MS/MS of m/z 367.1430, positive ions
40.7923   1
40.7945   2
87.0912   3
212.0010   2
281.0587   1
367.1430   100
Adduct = [M+H]+
Candidate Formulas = C16H22N4O4S (-1.2 ppm), C13H20F2N4O6 (+1.7 ppm), C10H25Cl2FN6O3 (+2.2 ppm); 48 CHNOPSFCl formulas within 5 ppm
Formula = C16H22N4O4S
Precursor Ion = C16H23N4O4S+
Smiles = Cn1c(=O)oc2cc(S(=O)(=O)N3CCC(N4CCNCC4)C3)ccc21
Instrument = Orbitrap ID-X
Collision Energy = NCE 20
